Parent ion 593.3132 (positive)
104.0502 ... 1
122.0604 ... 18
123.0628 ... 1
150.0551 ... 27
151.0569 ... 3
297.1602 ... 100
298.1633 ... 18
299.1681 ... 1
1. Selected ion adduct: [2M+H]+
2. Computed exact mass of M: 296.1525
3. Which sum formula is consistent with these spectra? C18H20N2O2
4. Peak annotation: 297.1602 C18H21N2O2+, 150.0551 C8H8NO2+, 122.0604 C7H8NO+
5. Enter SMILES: CCOc1cccnc1C(=O)N1CCc2cc(C)c(C)cc21
6. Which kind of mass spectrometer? Bruker timsTOF Pro 2
7. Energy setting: 20/40/60 eV combined
8. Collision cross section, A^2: 225.7
